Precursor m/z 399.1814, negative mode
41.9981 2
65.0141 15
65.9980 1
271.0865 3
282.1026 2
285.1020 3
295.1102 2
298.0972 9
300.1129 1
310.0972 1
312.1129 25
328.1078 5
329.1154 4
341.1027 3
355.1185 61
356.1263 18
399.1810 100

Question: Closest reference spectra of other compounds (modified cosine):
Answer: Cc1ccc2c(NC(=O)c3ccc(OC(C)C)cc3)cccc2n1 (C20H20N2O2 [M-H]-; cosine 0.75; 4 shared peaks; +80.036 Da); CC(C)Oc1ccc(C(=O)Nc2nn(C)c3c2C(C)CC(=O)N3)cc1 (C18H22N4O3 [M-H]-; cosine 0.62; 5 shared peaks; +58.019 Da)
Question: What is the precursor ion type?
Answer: [M-H]-
Question: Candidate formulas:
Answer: C13H26F2N6O6 (+1.2 ppm), C24H24N4O2 (-3.1 ppm), C15H31F2N4O2PS (+3.3 ppm); 51 CHNOPSFCl formulas within 5 ppm
Question: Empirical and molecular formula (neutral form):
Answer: C24H24N4O2
Question: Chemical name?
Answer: SHIN1
Question: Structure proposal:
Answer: C1(N)=C(C#N)C(c2cc(CO)cc(-c3ccccc3)c2)(C(C)C)c2c(n[nH]c2C)O1
Question: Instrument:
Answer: Orbitrap ID-X
Question: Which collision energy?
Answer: merged NCE 20/30/60
